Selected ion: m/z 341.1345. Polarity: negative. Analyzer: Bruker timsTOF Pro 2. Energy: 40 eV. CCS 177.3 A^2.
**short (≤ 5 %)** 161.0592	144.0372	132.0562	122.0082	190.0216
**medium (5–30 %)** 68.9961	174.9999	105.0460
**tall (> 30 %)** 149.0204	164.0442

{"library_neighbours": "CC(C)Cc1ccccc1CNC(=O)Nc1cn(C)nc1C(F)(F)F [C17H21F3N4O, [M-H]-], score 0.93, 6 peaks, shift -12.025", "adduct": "[M-H]-", "formula": "C14H17F3N6O", "fragments": "164.0442 C5H5F3N3-, 105.0460 C6H5N2-, 68.9961 CF3-", "smiles": "CN(C)c1ccnc(CNC(=O)Nc2cn(C)nc2C(F)(F)F)c1", "name": "1-{[4-(dimethylamino)pyridin-2-yl]methyl}-3-[1-methyl-3-(trifluoromethyl)-1H-pyrazol-4-yl]urea"}
